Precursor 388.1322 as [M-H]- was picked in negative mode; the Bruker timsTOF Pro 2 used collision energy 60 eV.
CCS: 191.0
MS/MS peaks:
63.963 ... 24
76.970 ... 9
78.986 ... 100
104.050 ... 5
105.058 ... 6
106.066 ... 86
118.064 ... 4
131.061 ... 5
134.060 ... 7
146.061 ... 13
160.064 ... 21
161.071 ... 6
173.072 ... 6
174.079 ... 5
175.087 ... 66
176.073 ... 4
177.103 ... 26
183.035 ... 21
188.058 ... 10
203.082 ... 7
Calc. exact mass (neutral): 389.1409
Any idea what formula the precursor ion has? C19H22N3O4S-
Formula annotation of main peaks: 183.035 C8H9NO2S-; 177.103 C10H13N2O-; 175.087 C10H11N2O-; 160.064 C9H8N2O-; 146.061 C9H8NO-; 106.066 C7H8N-; 78.986 CH3O2S-; 63.963 O2S-
Peak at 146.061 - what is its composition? C9H8NO-
What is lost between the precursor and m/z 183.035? C11H13N2O2
Elemental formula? C19H23N3O4S
Double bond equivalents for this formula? 10
Which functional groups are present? amide, aniline nitrogen, sulfonamide, benzene ring
Structure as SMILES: Cc1ccc(NC(=O)CN(C)C(=O)c2ccc(C)c(NS(C)(=O)=O)c2)cc1
